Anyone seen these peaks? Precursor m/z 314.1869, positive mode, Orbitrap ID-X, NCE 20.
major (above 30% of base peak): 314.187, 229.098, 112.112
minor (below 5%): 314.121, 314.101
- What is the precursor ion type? [M+H]+
- Anyone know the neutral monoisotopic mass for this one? 313.1790
- Formula: C18H23N3O2
- What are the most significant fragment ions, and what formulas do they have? 229.098 C13H13N2O2+; 112.112 C7H14N+
- Annotated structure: COc1ccc(-c2cc(=O)n(CCN3CCCCC3)cn2)cc1
